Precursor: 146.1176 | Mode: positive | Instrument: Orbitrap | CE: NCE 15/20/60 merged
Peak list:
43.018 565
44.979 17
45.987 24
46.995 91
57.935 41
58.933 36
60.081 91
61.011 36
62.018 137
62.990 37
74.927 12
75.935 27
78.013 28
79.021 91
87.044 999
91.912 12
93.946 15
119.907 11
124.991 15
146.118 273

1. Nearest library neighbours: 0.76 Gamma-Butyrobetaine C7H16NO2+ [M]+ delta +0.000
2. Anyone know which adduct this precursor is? [M]+
3. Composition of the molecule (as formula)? C7H16NO2+
4. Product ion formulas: 87.044 C4H7O2+; 60.081 C3H10N+; 43.018 C2H3O+
5. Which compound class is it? Quaternary ammonium salts
6. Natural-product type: Fatty acids > Fatty esters
7. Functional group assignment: ester; quaternary ammonium
8. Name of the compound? acetylcholine
9. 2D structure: CC(=O)OCC[N+](C)(C)C
10. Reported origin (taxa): Homo sapiens
